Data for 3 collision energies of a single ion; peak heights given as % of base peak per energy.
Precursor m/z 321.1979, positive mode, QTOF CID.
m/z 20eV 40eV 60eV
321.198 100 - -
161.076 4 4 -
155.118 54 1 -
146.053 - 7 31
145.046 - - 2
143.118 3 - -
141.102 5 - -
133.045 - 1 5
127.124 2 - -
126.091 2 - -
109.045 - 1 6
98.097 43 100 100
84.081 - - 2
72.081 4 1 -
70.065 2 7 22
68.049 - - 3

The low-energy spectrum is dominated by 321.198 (C18H26FN2O2+), the high-energy spectrum by 98.097 (C6H12N+).
What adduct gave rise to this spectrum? [M+H]+. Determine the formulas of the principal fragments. 155.118 C8H15N2O+, 146.053 C10H7F+, 98.097 C6H12N+, 70.065 C4H8N+. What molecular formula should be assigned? C18H25FN2O2. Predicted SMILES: CCN(CC(=O)NCC1CCOC1c1ccc(F)cc1)C1CC1.
